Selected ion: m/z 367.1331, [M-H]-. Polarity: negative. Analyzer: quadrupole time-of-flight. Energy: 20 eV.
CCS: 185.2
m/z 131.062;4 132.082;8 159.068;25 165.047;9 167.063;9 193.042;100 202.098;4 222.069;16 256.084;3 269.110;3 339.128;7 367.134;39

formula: C18H17FN6O2
fragments: 193.042 C9H6FN2O2-, 167.063 C8H8FN2O-, 165.047 C8H6FN2O-, 159.068 C8H7N4-, 131.062 C8H7N2-
smiles: Cc1ccccc1-c1nnn(CC(=O)NCC(=O)Nc2ccc(F)cc2)n1
